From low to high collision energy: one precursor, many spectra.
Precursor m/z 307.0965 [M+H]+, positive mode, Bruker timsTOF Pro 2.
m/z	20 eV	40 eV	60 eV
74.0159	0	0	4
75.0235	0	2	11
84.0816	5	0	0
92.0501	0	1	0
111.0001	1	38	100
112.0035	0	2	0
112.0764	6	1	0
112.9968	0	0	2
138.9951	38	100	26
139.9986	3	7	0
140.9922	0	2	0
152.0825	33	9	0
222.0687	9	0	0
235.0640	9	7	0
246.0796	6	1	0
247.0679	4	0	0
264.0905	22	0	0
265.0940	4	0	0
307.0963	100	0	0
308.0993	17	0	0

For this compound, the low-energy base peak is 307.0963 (C14H16ClN4O2+) and the high-energy base peak is 111.0001 (C6H4Cl+).
{"fragments": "264.0905 C13H15ClN3O+; 152.0825 C7H10N3O+; 138.9951 C7H4ClO+; 111.0001 C6H4Cl+; 75.0235 C6H3+", "formula": "C14H15ClN4O2", "smiles": "N1(C(=O)c2cccc(Cl)c2)CCCC(c2nnc(N)o2)C1", "name": "5-[1-(3-chlorobenzoyl)piperidin-3-yl]-1,3,4-oxadiazol-2-amine"}
